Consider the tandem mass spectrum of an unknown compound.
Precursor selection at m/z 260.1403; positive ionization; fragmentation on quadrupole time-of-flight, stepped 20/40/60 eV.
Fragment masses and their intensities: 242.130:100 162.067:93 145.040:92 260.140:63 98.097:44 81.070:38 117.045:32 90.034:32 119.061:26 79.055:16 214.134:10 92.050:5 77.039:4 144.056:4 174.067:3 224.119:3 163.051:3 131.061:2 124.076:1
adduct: [M+H]+
formula: C14H17N3O2
name: N-(2-hydroxycyclohexyl)-1H-1,3-benzodiazole-2-carboxamide
smiles: O=C(NC1CCCCC1O)c1nc2ccccc2[nH]1
